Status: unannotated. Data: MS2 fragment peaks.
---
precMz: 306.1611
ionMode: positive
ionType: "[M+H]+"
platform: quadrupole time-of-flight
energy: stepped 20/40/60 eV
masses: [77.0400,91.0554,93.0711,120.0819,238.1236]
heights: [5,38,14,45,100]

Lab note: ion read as [M+H]+, so M = 306.1611 - 1.0073 = 305.1538 Da.
21 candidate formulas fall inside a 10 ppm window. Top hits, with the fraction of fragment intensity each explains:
C19H19N3O +3.3 ppm, 100%
C14H19F4N3 +7.6 ppm, 100%
C12H16FN9 +8.4 ppm, 100%
Both C19H19N3O and C14H19F4N3 account for the product ions equally. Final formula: C19H19N3O (+3.3 ppm, RDBE 12).
Main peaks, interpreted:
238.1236 C16H16NO+, loss of C3H4N2
120.0819 C8H10N+, loss of C11H10N2O
93.0711 C7H9+, loss of C12H11N3O
91.0554 C7H7+, loss of C12H13N3O; benzyl/tropylium
77.0400 C6H5+, loss of C13H15N3O; phenyl
Product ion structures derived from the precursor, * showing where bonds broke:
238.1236 *Cc1ccc(CNC(=O)Cc2ccccc2)cc1
120.0819 *Cc1ccc(CN*)cc1
93.0711 *Cc1ccccc1
91.0554 *Cc1ccccc1
Identity: 2-phenyl-N-({4-[(1H-pyrazol-1-yl)methyl]phenyl}methyl)acetamide, C19H19N3O, structure O=C(Cc1ccccc1)NCc1ccc(Cn2cccn2)cc1.
